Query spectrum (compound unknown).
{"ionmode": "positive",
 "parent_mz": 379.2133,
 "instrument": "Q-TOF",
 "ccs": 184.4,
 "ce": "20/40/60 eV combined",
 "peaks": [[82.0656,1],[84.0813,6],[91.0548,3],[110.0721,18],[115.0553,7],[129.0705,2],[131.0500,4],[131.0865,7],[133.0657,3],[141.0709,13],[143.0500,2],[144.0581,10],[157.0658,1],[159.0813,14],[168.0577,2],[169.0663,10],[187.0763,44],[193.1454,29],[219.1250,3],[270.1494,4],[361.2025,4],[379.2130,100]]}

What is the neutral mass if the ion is [M+H]+? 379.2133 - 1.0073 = 378.2060 Da.
Formula: C22H26N4O2, +1.2 ppm, RDBE 12 (one of 52 candidates at 10 ppm).
Peak-by-peak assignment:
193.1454 C10H17N4+, loss of C12H10O2
187.0763 C12H11O2+, loss of C10H16N4
159.0813 C11H11O+, loss of C11H16N4O
141.0709 C11H9+, loss of C11H18N4O2
110.0721 C5H8N3+, loss of C17H19NO2
Compound: CN(c1cccnn1)C1CCN(C(=O)C2CC23CCOc2ccccc23)CC1; Formula: C22H26N4O2
